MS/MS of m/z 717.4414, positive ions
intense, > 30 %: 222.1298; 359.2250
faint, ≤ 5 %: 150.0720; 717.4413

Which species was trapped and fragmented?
[2M+H]+
Elemental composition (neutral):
C20H27FN4O
MS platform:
Bruker timsTOF Pro 2
Energy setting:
stepped 20/40/60 eV
Collision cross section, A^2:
256.8
